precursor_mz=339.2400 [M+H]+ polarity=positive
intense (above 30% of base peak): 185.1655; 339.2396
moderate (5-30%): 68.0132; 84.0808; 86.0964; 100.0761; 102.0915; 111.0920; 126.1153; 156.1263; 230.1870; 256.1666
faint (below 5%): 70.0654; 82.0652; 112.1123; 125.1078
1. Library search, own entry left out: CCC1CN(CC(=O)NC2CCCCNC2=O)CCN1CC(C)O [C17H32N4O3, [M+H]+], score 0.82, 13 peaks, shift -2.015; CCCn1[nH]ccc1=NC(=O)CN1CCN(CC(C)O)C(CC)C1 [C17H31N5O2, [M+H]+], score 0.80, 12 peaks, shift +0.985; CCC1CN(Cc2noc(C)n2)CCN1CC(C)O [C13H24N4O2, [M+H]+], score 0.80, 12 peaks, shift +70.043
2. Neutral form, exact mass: 338.2318
3. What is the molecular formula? C17H30N4O3
4. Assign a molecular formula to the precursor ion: C17H31N4O3+
5. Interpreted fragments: 185.1655 C10H21N2O+; 156.1263 C8H16N2O+; 111.0920 C6H11N2+
6. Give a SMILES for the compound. CCC1CN(CC(=O)Nc2cc(C(C)C)no2)CCN1CC(C)O
7. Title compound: 2-[3-ethyl-4-(2-hydroxypropyl)piperazin-1-yl]-N-[3-(propan-2-yl)-1,2-oxazol-5-yl]acetamide
8. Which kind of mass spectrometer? Bruker timsTOF Pro 2
9. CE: stepped 20/40/60 eV
10. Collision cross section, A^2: 191.3
